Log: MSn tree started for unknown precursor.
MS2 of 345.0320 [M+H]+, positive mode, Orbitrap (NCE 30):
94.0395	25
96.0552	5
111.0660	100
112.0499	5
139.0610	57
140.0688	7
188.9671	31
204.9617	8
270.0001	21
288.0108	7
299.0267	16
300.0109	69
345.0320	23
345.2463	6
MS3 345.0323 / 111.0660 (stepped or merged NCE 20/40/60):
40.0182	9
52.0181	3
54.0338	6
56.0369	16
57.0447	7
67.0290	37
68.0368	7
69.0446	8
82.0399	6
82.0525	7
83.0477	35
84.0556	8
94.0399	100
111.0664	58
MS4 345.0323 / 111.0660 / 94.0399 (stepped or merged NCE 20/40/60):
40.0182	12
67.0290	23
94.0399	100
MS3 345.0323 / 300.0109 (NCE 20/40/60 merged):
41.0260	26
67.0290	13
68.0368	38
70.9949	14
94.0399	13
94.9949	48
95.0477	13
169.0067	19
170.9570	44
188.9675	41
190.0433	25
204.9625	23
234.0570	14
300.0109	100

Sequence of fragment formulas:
C11H13N4O5S2+, minus C7H6O5S2 gives C4H7N4+, minus H3N gives C4H4N3+
C11H13N4O5S2+, minus CH3NO gives C10H10N3O4S2+
Question: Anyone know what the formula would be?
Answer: C11H12N4O5S2
Question: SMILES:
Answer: Cc1cc(S(=O)(=O)Nc2cnn(CC(N)=O)c2)sc1C(=O)O
